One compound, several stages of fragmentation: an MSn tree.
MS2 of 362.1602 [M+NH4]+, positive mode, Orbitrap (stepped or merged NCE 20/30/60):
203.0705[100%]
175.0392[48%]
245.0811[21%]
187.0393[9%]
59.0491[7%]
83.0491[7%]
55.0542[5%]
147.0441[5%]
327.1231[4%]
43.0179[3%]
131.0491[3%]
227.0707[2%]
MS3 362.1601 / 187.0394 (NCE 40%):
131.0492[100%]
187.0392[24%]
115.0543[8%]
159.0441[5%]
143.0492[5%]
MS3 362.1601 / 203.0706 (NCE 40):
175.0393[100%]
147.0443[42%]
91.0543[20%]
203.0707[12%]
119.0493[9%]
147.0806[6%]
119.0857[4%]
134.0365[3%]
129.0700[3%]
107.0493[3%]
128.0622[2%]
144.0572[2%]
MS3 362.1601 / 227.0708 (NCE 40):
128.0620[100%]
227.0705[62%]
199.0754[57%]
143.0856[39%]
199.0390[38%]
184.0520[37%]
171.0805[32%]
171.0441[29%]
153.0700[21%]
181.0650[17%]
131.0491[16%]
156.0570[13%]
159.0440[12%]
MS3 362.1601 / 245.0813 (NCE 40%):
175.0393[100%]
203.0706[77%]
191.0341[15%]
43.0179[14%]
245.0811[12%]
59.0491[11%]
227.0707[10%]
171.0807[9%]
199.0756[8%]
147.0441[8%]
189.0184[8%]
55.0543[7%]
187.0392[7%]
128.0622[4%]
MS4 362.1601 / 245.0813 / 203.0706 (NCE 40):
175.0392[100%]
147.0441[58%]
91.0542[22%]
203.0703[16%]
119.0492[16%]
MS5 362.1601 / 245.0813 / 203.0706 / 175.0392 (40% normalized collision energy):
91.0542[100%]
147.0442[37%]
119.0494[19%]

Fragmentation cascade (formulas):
C19H24NO6+, minus C8H17NO3 gives C11H7O3+
C19H24NO6+, minus C7H13NO3 gives C12H11O3+
C19H24NO6+, minus C5H13NO3 gives C14H11O3+
C19H24NO6+, minus C5H11NO2 gives C14H13O4+, minus C2H2O gives C12H11O3+, minus C2H4 gives C10H7O3+
What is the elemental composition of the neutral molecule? C19H20O6. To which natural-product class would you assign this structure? Shikimates and Phenylpropanoids; Coumarins. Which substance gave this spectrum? Qianhucoumarin A. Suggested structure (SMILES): CC=C(C)C(=O)OC1c2c(ccc3ccc(=O)oc23)OC(C)(C)C1O. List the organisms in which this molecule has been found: Peucedanum japonicum.
